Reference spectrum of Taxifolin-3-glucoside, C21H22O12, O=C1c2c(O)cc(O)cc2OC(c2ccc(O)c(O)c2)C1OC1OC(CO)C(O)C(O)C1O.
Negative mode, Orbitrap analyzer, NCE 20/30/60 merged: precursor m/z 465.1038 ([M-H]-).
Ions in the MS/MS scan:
ProductMz	Height
65.0029	153
83.0136	73
107.0136	218
123.0449	100
125.0244	69
133.0293	46
150.0320	115
151.0036	999
151.0399	184
152.0112	98
178.9985	56
285.0391	469
303.0494	40
313.0914	27
339.0699	34
465.1016	127
